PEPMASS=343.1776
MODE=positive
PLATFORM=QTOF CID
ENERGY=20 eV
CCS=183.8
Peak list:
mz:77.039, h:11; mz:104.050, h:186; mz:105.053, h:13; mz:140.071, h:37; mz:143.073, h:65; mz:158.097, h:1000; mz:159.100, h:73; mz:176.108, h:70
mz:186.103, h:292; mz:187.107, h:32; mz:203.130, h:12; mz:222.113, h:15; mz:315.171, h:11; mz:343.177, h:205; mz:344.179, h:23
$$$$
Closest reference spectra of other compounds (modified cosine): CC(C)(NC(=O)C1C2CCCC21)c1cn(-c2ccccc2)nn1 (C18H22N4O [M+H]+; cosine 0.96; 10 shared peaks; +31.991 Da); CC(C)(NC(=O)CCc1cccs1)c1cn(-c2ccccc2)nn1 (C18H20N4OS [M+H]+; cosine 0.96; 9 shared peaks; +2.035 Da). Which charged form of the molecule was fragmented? [M+H]+. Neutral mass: 342.1692. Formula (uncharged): C18H22N4O3. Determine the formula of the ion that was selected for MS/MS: C18H23N4O3+. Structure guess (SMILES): CC(C)(NC(=O)C1CCC(C(=O)O)C1)c1cn(-c2ccccc2)nn1.
